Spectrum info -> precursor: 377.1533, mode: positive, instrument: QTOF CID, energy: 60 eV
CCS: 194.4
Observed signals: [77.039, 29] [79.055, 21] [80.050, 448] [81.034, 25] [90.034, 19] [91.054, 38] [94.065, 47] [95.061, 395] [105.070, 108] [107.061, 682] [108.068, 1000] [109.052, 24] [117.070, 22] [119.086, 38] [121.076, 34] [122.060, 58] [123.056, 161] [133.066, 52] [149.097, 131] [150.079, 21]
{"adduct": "[M+H]+", "fragments": "149.097 C10H13O+; 122.060 C7H8NO+; 119.086 C9H11+; 108.068 C6H8N2+; 107.061 C6H7N2+; 105.070 C8H9+; 94.065 C6H8N+; 91.054 C7H7+", "formula": "C19H24N2O4S", "rdbe": "9", "smiles": "N(C(C)=O)c1ccc(NS(=O)(=O)c2cc(C(C)C)c(C)cc2OC)cc1"}
